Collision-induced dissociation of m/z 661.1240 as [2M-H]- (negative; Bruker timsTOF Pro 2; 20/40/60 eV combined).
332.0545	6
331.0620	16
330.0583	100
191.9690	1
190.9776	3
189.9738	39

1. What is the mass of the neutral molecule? 331.0645
2. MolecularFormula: C14H18ClNO4S
3. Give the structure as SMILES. O=C(O)C1CCC(CNS(=O)(=O)c2ccc(Cl)cc2)CC1
